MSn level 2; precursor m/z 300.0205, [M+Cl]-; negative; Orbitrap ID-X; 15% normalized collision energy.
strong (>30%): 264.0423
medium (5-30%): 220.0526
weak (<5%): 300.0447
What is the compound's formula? C13H12ClNO3. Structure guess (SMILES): C1=CCC(C(=O)Nc2ccc(C(=O)O)c(Cl)c2)C1.
